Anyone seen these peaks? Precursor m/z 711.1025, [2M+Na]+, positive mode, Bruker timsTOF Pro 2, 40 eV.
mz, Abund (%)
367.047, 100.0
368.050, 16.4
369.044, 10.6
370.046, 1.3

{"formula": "C17H13ClN2O4", "precursor_ion": "C34H26Cl2N4NaO8+"}
